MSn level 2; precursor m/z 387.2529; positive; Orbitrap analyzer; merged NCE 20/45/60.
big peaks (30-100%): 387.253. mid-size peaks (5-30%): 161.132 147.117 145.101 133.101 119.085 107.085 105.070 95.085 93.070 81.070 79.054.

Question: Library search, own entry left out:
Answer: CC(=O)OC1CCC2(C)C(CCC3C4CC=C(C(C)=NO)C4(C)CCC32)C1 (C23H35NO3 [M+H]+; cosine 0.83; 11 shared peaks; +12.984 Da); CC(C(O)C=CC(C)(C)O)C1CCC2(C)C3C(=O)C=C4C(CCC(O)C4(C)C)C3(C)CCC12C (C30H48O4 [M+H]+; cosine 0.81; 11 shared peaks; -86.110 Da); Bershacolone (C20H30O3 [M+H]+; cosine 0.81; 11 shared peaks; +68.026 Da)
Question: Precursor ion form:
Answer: [M+H]+
Question: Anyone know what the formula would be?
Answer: C24H34O4
Question: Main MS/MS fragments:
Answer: 107.085 C8H11+; 105.070 C8H9+; 93.070 C7H9+
Question: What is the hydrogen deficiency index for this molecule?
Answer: 8
Question: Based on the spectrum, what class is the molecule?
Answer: Steroid lactones
Question: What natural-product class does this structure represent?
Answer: Terpenoids; Steroids; Bufadienolides
Question: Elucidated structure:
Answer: CC12CCC(O)CC1CCC1C2CCC2(C)C(c3ccc(=O)oc3)CCC12O
Question: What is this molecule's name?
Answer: bufalin
Question: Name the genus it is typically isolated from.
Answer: Bufo
